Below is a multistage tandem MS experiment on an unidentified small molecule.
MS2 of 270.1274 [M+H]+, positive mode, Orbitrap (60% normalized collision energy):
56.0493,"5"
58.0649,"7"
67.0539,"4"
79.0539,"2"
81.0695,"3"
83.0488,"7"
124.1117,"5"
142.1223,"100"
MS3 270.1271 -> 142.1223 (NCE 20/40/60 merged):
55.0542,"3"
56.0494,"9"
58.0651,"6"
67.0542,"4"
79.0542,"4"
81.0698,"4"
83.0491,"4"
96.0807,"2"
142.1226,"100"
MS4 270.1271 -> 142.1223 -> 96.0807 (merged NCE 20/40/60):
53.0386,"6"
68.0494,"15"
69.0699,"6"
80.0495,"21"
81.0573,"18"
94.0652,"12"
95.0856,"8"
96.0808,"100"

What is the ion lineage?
C12H20N3O2S+ -(C4H4N2OS)-> C8H16NO+ -(C2H6O)-> C6H10N+
FORMULA: C12H19N3O2S
SMILES: c1csc(NC(=O)C(C)N2CCC(CO)CC2)n1
